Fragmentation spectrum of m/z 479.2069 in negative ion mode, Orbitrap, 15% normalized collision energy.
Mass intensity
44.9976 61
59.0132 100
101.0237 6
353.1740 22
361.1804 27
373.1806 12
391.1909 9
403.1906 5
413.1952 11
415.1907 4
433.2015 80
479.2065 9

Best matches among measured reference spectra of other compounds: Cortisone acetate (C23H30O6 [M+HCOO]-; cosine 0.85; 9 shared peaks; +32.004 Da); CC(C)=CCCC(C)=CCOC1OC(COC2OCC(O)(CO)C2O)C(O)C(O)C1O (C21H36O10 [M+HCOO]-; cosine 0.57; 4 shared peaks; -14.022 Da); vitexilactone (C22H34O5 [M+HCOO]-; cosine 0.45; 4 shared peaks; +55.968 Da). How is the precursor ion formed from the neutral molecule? [M+HCOO]-. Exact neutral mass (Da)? 434.2105. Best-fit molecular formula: C24H31FO6. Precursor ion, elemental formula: C25H32FO8-. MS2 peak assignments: 433.2015 C24H30FO6-; 413.1952 C24H29O6-; 403.1906 C23H28FO5-; 361.1804 C24H25O3-; 353.1740 C22H25O4-; 101.0237 C4H5O3-; 59.0132 C2H3O2-; 44.9976 CHO2-. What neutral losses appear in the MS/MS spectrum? CH2O2 (formic acid from the adduct) to 433.2015. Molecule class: Pregnane steroids. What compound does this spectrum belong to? Dexamethasone acetate. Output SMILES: CC(=O)OCC(=O)C1(O)C(C)CC2C3CCC4=CC(=O)C=CC4(C)C3(F)C(O)CC21C.
